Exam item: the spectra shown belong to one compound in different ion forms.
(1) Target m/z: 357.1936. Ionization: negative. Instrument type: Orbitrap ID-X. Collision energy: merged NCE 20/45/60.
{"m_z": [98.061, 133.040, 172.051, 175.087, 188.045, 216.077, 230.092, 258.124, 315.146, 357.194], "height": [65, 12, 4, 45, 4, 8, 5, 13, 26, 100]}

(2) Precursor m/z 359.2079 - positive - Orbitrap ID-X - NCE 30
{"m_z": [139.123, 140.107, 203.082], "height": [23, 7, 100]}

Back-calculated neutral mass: 358.2009 from 357.1936 as [M-H]-, 358.2006 from 359.2079 as [M+H]+.
Deduce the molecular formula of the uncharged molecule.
C19H26N4O3
Main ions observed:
from the [M-H]- precursor, 315.146 C16H19N4O3-, 258.124 C14H16N3O2-, 175.087 C10H11N2O-, 133.040 C7H5N2O-, 98.061 C5H8NO-
What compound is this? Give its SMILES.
CC(CNC(=O)c1ccc2c(c1)NC(=O)CCN2C)N1CCCCC1=O
